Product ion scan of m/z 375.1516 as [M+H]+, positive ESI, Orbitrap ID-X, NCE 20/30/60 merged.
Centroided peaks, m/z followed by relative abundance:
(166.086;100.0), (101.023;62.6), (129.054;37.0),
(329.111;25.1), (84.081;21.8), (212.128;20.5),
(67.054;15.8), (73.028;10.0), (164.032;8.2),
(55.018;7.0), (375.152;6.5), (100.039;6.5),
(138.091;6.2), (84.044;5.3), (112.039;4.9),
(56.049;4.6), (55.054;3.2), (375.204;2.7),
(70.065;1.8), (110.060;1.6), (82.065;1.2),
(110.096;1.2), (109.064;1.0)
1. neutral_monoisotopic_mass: 374.1453
2. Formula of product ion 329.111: C15H16F3N2O3+
3. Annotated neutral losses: C2H6O (ethanol) to 329.111
4. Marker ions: 84.081 = tetrahydropyridinium (piperidine type)
5. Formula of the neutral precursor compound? C17H21F3N2O4
6. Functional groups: ester, amide, pyridine, piperidine, trifluoromethyl
7. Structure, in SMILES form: CCOC(=O)CCC(=O)N1CCC(Oc2ccc(C(F)(F)F)cn2)CC1
